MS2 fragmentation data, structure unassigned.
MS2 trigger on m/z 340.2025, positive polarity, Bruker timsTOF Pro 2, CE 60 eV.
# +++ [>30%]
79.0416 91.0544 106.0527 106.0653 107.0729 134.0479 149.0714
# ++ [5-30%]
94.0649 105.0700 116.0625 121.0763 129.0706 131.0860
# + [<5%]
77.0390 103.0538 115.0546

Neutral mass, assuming [M+H]+: 340.2025 - 1.0073 = 339.1952 Da.
Elemental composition C20H25N3O2 (+1.6 ppm, RDBE 10), picked from 29 formulas within 10 ppm.
What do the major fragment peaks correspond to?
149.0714 C8H9N2O+, loss of C12H17NO
134.0479 C7H6N2O+, loss of C13H20NO
106.0527 C6H6N2+, loss of C14H20NO2
91.0544 C7H7+, loss of C13H19N3O2; benzyl/tropylium
79.0416 C5H5N+, loss of C15H21N2O2
Substructures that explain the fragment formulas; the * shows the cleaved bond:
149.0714 *C(=O)NC(C)c1ccncc1
134.0479 *C(=O)NC(*)c1ccncc1
106.0527 *NC(*)c1ccncc1
91.0544 *Cc1ccccc1
Result: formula C20H25N3O2, SMILES CC(NC(=O)N1CCOC(CCc2ccccc2)C1)c1ccncc1
